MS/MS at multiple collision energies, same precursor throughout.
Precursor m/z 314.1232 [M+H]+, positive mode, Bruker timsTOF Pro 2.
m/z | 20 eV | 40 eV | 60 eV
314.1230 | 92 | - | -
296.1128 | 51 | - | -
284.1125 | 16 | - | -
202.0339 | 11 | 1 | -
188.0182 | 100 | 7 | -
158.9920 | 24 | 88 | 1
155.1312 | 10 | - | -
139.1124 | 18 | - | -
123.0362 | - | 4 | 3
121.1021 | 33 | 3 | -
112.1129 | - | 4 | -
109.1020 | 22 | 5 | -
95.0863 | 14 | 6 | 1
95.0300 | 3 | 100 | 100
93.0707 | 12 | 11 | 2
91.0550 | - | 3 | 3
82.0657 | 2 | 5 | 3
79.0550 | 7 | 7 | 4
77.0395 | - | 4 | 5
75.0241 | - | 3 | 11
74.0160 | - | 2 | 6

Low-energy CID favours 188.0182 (C7H7FNO2S+), whereas high-energy CID favours 95.0300 (C6H4F+).
Fragments: 296.1128 C15H19FNO2S+, 284.1125 C14H19FNO2S+, 202.0339 C8H9FNO2S+, 188.0182 C7H7FNO2S+, 158.9920 C6H4FO2S+, 155.1312 C9H17NO+, 139.1124 C9H15O+, 109.1020 C8H13+
Formula: C15H20FNO3S
Smiles: c1ccc(S(=O)(=O)N2CCC(C3CCCO3)CC2)cc1F
